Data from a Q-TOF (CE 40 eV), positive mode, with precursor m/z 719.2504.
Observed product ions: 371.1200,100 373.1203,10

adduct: [2M+Na]+
formula: C18H21FN2O2S
precursor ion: C36H42F2N4NaO4S2+
